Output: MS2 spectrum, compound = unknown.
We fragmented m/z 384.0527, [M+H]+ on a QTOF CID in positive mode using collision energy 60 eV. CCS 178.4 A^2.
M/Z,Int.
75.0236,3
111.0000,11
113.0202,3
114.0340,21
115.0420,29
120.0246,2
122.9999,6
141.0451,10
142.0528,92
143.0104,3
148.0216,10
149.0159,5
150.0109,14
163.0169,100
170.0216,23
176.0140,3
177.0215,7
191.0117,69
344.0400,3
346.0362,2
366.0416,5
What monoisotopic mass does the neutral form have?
383.0449
Any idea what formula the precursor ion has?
C17H11ClF4N3O+
Base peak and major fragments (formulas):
366.0416 C17H9ClF4N3+, 344.0400 C17H9ClF2N3O+, 191.0117 C8H3F4O+, 177.0215 C9H6ClN2+, 170.0216 C8H3F3N+, 163.0169 C7H3F4+, 141.0451 C9H5N2+, 111.0000 C6H4Cl+
Which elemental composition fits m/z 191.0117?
C8H3F4O+
Losses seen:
H2O (water) to 366.0416
Give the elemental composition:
C17H10ClF4N3O
RDBE:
12
Which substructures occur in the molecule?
amide, benzene ring, pyrazole, trifluoromethyl, aryl fluoride, aryl chloride
Elucidated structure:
O=C(Nc1ccn(-c2ccccc2Cl)n1)c1ccc(F)cc1C(F)(F)F
